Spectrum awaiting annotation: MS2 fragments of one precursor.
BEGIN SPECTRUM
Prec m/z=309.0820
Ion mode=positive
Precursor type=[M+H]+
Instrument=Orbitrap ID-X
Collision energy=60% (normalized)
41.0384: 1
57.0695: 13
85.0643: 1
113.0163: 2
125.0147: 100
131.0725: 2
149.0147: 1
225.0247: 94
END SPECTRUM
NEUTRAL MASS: 308.0750
PRECURSOR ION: C15H18ClN2OS+
FRAGMENTS: 225.0247 C10H10ClN2S+, 125.0147 C7H6Cl+, 57.0695 C4H9+
DIAGNOSTIC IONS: 125.0147 = chlorobenzyl, 57.0695 = butyl cation
FORMULA: C15H17ClN2OS
RDBE: 8
GROUPS: amide; benzene ring; thiazole; aryl chloride
SMILES: CCCCC(=O)Nc1ncc(Cc2ccccc2Cl)s1
